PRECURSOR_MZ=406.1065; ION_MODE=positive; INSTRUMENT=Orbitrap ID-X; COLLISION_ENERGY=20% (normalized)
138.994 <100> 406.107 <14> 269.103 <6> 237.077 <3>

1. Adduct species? [M+H]+
2. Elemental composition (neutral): C21H16ClN5O2
3. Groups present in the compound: amide; methoxy; nitrile; benzene ring; aryl chloride
4. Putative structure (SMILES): COCCn1c(NC(=O)c2ccccc2Cl)c(C#N)c2nc3ccccc3nc21
